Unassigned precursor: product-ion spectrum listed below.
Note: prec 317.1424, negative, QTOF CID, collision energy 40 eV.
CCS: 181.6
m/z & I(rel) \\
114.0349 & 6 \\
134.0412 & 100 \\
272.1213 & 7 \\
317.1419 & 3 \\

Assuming [M-H]-, what neutral mass results? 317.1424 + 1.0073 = 318.1497 Da.
Taking C16H19FN4O2 from the 39 candidates at 10 ppm (+1.5 ppm error, RDBE 9).
Explaining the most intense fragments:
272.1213 C15H15FN3O-, loss of formamide (or NH3 + CO) (CH3NO)
134.0412 C8H5FN-, loss of C8H13N3O2
114.0349 C8H4N-, loss of C8H14FN3O2
Suggested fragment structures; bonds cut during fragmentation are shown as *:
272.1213 *CN1CCC(NC(=O)c2cc3c(F)cccc3[nH]2)CC1
134.0412 *c1cc2c(F)cccc2[nH]1
114.0349 *c1cc2c(*)cccc2[nH]1
Structure: NC(=O)CN1CCC(NC(=O)c2cc3c(F)cccc3[nH]2)CC1 (C16H19FN4O2).
